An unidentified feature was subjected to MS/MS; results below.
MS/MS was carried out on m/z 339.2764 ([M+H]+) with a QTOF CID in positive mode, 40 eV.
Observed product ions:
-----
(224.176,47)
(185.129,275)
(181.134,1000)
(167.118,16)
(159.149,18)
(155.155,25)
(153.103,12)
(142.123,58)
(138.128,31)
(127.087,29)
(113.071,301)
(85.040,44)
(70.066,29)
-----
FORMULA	C18H34N4O2
SMILES	CC1CN(CCNC(=O)NC2CCN(C3CCCC3)C2)CC(C)O1
